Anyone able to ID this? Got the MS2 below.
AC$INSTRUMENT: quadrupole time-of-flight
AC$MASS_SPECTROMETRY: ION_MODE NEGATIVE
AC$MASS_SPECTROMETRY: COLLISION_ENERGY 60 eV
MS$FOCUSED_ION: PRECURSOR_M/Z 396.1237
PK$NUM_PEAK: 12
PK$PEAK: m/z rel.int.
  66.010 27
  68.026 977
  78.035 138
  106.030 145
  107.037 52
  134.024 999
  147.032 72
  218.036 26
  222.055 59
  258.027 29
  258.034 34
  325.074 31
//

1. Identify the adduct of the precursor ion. [M-H]-
2. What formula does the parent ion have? C20H19ClN5O2-
3. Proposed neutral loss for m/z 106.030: C14H15ClN4O
4. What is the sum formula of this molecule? C20H20ClN5O2
5. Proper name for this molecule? N-[4-(2-chlorophenoxy)phenyl]-2-[3-(1H-1,2,4-triazol-1-yl)pyrrolidin-1-yl]acetamide
6. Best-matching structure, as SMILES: O=C(CN1CCC(n2cncn2)C1)Nc1ccc(Oc2ccccc2Cl)cc1
